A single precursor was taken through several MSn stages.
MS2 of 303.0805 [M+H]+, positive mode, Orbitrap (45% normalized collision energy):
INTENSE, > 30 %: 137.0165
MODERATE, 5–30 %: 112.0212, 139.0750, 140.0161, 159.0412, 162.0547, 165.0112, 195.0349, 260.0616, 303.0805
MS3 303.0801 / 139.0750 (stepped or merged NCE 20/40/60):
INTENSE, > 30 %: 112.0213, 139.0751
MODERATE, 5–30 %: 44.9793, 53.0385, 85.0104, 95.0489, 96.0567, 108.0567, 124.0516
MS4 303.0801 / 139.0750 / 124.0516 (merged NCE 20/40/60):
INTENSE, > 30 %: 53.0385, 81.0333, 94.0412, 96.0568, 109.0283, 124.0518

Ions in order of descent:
C15H15N2O3S+, minus C7H4N2OS gives C8H11O2+, minus CH3 gives C7H8O2+
1. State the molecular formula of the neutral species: C15H14N2O3S
2. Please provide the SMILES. COc1ccc(Nc2nc(-c3ccoc3)cs2)c(OC)c1
